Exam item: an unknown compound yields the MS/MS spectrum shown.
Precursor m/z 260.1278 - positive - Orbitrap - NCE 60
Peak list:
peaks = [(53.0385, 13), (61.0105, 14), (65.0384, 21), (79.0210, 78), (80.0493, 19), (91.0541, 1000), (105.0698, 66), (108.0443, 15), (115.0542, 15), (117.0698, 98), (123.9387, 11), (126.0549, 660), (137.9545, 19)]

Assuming [M+H]+, what neutral mass results? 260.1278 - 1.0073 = 259.1205 Da.
Only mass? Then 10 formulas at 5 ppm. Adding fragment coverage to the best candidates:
C15H17NO3 -1.2 ppm, 94%
C9H18N5O2P +2.7 ppm, 93%
C8H14FN7O2 +4.7 ppm, 94%
Candidate C15H17NO3 preferred (-1.2 ppm, RDBE 8); candidates such as C8H14FN7O2 achieve the same coverage only with more heteroatom kinds.
Given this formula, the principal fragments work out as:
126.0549 C6H8NO2+, loss of C9H10O
117.0698 C9H9+, loss of C6H9NO3
105.0698 C8H9+, loss of C7H9NO3
91.0541 C7H7+, loss of C8H11NO3; benzyl/tropylium
Substructures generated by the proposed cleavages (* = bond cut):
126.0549 *n1ccc(=O)c(O)c1C
117.0698 *CC(*)Cc1ccccc1
105.0698 *C(*)Cc1ccccc1
91.0541 *Cc1ccccc1
Correct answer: Cc1c(O)c(=O)ccn1C(CO)Cc1ccccc1 with formula C15H17NO3
